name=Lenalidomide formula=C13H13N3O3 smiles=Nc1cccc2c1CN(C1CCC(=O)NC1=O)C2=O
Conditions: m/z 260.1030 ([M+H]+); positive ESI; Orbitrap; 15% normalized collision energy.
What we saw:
mz,intensity,formula
260.103,201,C13H14N3O3+
232.108,32,C12H14N3O2+
215.081,58,C12H11N2O2+
187.086,40,C11H11N2O+
149.071,999,C8H9N2O+
